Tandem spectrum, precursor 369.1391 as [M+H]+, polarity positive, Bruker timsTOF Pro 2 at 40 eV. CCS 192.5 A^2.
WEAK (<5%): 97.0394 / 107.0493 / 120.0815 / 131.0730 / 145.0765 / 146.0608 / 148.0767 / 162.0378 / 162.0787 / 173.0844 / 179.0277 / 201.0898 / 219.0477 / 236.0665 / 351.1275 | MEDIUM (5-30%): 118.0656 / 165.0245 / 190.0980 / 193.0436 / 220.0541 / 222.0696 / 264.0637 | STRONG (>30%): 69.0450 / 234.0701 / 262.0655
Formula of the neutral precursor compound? C19H20N4O2S
Write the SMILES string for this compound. O=C(CSc1nnc(C)n1-c1ccc(OC)cc1)Nc1ccc(C)cc1
